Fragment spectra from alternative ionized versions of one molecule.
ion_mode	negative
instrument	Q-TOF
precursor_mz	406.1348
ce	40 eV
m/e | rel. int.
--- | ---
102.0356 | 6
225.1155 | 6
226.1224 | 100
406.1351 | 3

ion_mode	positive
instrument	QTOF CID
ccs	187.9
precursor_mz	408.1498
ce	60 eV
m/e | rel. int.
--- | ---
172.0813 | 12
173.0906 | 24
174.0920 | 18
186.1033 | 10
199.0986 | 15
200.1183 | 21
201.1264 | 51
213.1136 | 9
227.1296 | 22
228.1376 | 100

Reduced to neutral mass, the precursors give 407.1421 from 406.1348 as [M-H]-, 407.1425 from 408.1498 as [M+H]+.
- Elemental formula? C21H21N5O2S
- Fragment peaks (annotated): from the [M+H]+ precursor, 227.1296 C13H15N4+, 213.1136 C12H13N4+, 200.1183 C12H14N3+, 199.0986 C11H11N4+, 186.1033 C11H12N3+
- Structure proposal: N#Cc1ccc(CS(=O)(=O)Nc2cccc(-c3nnc4n3CCCCC4)c2)cc1
